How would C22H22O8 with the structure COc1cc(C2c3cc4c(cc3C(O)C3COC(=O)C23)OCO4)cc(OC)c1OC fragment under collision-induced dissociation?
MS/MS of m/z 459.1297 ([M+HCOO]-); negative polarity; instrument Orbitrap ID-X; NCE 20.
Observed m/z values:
# >30%
44.9978 [CHO2-]
# 5-30%
177.0188, 249.1124 [C14H17O4-], 427.1380
